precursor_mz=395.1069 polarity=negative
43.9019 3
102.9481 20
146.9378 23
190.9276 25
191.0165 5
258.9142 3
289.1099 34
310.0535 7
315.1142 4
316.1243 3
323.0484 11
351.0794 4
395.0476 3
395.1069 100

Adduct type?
[M-H]-
What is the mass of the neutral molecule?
396.1144
Possible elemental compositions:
C21H20N2O4S (-0.5 ppm), C10H20ClF3N6O5 (+1.5 ppm), C16H23F2O7P (-1.9 ppm), C14H23ClFN4O4P (+3.1 ppm), C22H16N6S (-3.9 ppm); 90 CHNOPSFCl formulas within 5 ppm
Neutral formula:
C21H20N2O4S
What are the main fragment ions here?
323.0484 C17H11N2O3S-, 310.0535 C17H12NO3S-, 191.0165 C10H7O2S-
Sum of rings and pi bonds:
13
Enter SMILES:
COc1cc(NS(=O)(=O)c2ccc3ccccc3c2)ccc1N1CCCC1=O
Instrument:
Orbitrap ID-X
Collision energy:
stepped or merged NCE 20/45/60
